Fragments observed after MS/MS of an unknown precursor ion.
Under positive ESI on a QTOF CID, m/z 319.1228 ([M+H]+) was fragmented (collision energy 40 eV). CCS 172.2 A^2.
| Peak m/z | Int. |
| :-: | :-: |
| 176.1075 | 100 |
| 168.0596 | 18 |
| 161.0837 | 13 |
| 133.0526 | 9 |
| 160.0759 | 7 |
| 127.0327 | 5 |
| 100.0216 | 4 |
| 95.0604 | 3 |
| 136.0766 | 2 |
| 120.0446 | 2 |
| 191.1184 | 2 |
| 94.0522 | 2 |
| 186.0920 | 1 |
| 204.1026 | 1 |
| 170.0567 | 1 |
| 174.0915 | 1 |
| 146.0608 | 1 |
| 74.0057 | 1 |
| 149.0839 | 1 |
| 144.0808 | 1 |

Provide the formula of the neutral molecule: C15H18N4O2S
Annotated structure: c1ccc(OC)c(N2CCCC(Nc3nc(C)ns3)C2=O)c1
